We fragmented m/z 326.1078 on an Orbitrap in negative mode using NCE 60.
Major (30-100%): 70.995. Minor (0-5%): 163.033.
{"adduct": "[M-H]-", "neutral_mass": "327.1154", "formula": "C16H17N5OS", "rdbe": "11", "smiles": "Cc1nc(-n2cccc2)sc1C(=O)NC1CCn2nccc2C1"}
